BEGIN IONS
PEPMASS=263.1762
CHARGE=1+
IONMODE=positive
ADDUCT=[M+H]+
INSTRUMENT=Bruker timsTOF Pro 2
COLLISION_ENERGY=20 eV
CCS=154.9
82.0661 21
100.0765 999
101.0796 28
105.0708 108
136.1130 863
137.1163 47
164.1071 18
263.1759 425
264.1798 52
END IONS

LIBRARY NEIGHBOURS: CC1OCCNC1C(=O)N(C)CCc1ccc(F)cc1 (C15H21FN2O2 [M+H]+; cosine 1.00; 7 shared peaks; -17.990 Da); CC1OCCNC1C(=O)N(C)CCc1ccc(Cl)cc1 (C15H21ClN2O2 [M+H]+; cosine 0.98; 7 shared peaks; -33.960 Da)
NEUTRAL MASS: 262.1681
CANDIDATE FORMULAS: C15H22N2O2 (+3.0 ppm), C10H23ClN6 (+6.3 ppm), C12H26N2O2S (-9.8 ppm); 8 CHNOPSFCl formulas within 10 ppm
FORMULA: C15H22N2O2
GROUPS: amide, secondary amine, benzene ring, morpholine
SMILES: CC1OCCNC1C(=O)N(C)CCc1ccccc1
